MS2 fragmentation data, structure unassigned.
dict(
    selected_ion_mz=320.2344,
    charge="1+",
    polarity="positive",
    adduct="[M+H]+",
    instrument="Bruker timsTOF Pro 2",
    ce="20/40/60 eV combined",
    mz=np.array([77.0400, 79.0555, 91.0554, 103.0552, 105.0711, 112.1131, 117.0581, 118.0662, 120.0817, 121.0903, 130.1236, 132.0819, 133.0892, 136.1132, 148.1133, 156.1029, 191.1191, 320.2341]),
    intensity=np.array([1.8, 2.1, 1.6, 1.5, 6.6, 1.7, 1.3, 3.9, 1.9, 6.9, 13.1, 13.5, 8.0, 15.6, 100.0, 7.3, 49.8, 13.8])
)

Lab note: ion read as [M+H]+, so M = 320.2344 - 1.0073 = 319.2271 Da.
Entry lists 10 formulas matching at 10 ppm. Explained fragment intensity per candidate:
C18H29N3O2 +3.6 ppm, 99%
C13H30ClN7 +6.3 ppm, 22%
C23H29N -9.0 ppm, 70%
The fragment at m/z 191.1191 argues against C23H29N, since only C18H29N3O2 gives a fit, namely C11H15N2O+.
Note: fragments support C18H29N3O2 best. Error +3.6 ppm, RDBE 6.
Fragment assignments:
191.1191 C11H15N2O+, loss of C7H15NO
148.1133 C10H14N+, loss of C8H16N2O2
136.1132 C9H14N+, loss of C9H16N2O2
132.0819 C9H10N+, loss of C9H20N2O2
130.1236 C7H16NO+, loss of C11H14N2O
Assign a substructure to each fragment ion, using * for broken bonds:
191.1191 *C(=O)NCc1ccc(C)cc1N(C)C
148.1133 *Cc1ccc(C)cc1N(C)C
136.1132 *c1ccc(C)cc1N(C)C
132.0819 *c1ccc(C)cc1N(C)C
Here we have N-{[2-(dimethylamino)-4-methylphenyl]methyl}-4-(hydroxymethyl)-4-methylpiperidine-1-carboxamide, C18H29N3O2, whose SMILES is Cc1ccc(CNC(=O)N2CCC(C)(CO)CC2)c(N(C)C)c1.
